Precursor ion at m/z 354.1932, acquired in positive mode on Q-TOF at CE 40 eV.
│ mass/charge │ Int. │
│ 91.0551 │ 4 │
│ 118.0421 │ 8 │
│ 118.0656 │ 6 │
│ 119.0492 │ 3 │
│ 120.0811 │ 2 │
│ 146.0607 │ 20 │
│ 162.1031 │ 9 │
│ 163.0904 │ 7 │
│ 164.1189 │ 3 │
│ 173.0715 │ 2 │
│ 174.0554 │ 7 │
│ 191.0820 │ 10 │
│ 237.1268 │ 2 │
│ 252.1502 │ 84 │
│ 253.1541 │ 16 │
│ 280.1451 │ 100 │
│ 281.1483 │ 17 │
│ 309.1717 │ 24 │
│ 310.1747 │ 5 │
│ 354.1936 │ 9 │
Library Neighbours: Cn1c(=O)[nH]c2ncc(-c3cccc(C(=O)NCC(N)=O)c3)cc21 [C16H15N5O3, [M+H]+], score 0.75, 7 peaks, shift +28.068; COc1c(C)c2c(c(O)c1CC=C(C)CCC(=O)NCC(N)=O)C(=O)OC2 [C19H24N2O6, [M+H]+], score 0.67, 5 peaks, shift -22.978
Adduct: [M+H]+
Neutral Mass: 353.1852
Formula: C19H23N5O2
Precursor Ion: C19H24N5O2+
Smiles: C(N)(=O)CNC(=O)c1ccc(CNc2nc(C)nc3c2CCCC3)cc1
